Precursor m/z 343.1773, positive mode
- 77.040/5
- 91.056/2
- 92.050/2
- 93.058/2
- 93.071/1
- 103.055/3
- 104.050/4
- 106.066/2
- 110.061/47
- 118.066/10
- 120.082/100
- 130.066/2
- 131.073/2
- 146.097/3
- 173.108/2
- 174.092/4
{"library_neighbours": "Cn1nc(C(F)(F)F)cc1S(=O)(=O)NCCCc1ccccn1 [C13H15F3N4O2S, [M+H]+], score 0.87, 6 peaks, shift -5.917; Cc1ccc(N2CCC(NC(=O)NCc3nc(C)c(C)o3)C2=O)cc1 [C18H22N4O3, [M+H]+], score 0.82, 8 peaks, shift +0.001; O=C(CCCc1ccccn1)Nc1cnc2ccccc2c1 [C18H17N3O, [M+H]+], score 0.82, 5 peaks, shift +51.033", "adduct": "[M+H]+", "formula": "C18H22N4O3", "smiles": "Cc1nc(CNC(=O)NC2CC(C)N(c3ccccc3)C2=O)oc1C", "instrument": "Bruker timsTOF Pro 2", "collision_energy": "60 eV", "ccs": "177.6"}
